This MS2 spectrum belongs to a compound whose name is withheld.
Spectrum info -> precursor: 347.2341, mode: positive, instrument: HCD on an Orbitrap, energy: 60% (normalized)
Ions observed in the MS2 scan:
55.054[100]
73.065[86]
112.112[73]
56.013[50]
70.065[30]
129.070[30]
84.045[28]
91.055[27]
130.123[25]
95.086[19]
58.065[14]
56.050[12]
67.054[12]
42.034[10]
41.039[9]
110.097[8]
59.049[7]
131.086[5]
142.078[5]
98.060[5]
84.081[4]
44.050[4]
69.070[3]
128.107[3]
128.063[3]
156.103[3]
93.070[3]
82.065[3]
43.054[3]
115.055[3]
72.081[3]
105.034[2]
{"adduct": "[M+H]+", "neutral_mass": "346.2256", "precursor_ion": "C20H31N2O3+", "formula": "C20H30N2O3", "smiles": "CC1CN(C(=O)NCC2(c3ccccc3)CCOCC2)CC(C)(C)O1"}
